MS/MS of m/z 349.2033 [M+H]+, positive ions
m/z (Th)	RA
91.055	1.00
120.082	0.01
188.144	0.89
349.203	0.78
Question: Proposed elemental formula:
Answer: C21H24N4O
Question: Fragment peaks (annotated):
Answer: 188.144 C13H18N+; 91.055 C7H7+
Question: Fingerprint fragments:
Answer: 91.055 = benzyl/tropylium
Question: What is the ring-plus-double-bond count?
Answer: 12
Question: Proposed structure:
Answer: CC1CN(Cc2ccccc2)CCC1N(C)C(=O)c1ccc(C#N)cn1
Question: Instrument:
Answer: Bruker timsTOF Pro 2
Question: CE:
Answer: stepped 20/40/60 eV
Question: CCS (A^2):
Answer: 189.1
